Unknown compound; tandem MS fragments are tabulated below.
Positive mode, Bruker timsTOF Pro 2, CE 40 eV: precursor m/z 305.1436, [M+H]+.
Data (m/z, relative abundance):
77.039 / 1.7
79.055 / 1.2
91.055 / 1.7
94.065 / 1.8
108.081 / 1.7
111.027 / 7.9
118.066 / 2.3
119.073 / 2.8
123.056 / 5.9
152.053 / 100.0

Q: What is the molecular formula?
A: C15H20N4OS
Q: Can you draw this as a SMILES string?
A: Cc1cc(C(=O)N(C)Cc2nc3c(s2)CCCC3)n(C)n1
Q: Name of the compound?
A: N,1,3-trimethyl-N-[(4,5,6,7-tetrahydro-1,3-benzothiazol-2-yl)methyl]-1H-pyrazole-5-carboxamide
